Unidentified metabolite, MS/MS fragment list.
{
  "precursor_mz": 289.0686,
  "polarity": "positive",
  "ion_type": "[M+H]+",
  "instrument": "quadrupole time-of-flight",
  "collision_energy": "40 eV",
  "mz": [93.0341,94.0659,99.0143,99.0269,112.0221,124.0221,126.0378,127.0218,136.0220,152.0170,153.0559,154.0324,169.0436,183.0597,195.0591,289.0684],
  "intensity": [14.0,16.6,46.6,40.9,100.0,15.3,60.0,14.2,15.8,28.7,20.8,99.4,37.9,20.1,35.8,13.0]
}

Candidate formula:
C11H16N2O3S2
Proposed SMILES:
s1cnc(C(C)C)c1C(=O)N1CC(S(C)(=O)=O)C1
What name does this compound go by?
5-(3-methanesulfonylazetidine-1-carbonyl)-4-(propan-2-yl)-1,3-thiazole
